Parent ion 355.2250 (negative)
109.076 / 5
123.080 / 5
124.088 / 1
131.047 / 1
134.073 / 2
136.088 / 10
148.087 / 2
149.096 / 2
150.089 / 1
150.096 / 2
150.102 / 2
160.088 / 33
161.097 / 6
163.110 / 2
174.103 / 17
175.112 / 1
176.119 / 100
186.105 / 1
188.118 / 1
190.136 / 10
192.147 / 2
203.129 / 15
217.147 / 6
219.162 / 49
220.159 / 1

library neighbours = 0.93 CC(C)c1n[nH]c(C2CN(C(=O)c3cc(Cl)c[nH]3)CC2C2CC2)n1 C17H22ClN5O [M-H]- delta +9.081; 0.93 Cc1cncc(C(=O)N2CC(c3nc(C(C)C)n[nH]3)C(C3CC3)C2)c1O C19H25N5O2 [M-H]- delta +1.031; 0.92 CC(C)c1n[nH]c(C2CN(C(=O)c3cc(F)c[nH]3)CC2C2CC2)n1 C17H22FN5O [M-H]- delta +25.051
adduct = [M-H]-
candidate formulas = C19H28N6O (-0.5 ppm), C19H36N2S2 (+0.8 ppm), C21H37ClS (+5.1 ppm); 27 CHNOPSFCl formulas within 10 ppm
formula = C19H28N6O
rdbe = 9
groups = amide, pyrrolidine, pyrazole
smiles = CC(C)c1n[nH]c(C2CN(C(=O)c3cc(C(C)C)[nH]n3)CC2C2CC2)n1
instrument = Bruker timsTOF Pro 2
collision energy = 60 eV
ccs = 206.4
